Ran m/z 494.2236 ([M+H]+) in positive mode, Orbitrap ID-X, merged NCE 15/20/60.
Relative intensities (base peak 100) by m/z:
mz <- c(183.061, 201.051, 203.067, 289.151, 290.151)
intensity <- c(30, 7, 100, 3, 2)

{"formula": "C28H29F2N3O3", "smiles": "COC(=O)C(Cc1ccccc1)NC(=O)N1CCN(C(c2ccc(F)cc2)c2ccc(F)cc2)CC1"}
